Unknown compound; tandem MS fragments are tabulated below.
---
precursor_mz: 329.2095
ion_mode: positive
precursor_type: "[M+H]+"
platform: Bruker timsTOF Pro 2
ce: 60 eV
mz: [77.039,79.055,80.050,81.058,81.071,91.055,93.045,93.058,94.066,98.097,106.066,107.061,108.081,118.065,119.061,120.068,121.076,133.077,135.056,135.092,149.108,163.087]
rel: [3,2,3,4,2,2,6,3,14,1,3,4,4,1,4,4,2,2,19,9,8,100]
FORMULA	C17H24N6O
SMILES	Cn1nc2c(c1C(=O)N1CCCC(Cn3ccnn3)C1)CCCC2
NAME	2-methyl-3-{3-[(1H-1,2,3-triazol-1-yl)methyl]piperidine-1-carbonyl}-4,5,6,7-tetrahydro-2H-indazole
